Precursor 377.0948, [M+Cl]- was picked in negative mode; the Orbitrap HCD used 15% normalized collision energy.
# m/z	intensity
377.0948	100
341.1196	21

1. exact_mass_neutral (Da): 342.1263
2. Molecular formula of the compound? C16H18N6OS
3. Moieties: amide, thiophene, pyrazole
4. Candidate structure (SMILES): C(CNC(=O)c1cccs1)Nc1ccc(-n2nc(C)cc2C)nn1
5. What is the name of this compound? N-(2-((6-(3,5-dimethyl-1H-pyrazol-1-yl)pyridazin-3-yl)amino)ethyl)thiophene-2-carboxamide
